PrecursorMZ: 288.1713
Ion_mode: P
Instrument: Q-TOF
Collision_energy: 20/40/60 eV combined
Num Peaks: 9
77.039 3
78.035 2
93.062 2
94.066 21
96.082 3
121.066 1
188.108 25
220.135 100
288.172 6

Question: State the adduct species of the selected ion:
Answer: [M+H]+
Question: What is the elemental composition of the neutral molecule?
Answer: C16H21N3O2
Question: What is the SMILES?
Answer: COC1CC(c2ncc[nH]2)N(CCOc2ccccc2)C1
